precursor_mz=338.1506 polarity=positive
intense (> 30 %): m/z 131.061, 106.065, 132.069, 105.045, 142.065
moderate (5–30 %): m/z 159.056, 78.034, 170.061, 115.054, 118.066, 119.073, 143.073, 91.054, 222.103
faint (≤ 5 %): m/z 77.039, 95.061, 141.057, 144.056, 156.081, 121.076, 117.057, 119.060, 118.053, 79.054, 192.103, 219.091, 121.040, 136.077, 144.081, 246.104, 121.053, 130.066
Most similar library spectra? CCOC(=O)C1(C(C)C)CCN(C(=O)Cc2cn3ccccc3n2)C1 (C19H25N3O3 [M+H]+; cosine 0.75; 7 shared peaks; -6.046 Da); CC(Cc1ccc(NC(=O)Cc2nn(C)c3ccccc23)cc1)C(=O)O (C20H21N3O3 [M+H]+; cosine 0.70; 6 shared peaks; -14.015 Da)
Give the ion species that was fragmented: [M+H]+
Formulas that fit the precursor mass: C12H25ClN5O2P (-0.3 ppm), C19H19N3O3 (+2.0 ppm), C11H23N5O5S (+4.0 ppm); 49 CHNOPSFCl formulas within 10 ppm
Neutral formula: C19H19N3O3
Degree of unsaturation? 12
What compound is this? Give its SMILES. COC(=O)CCc1ccc(NCc2cc(=O)n3ccccc3n2)cc1
Instrument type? Bruker timsTOF Pro 2
Energy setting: 60 eV
CCS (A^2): 176.0
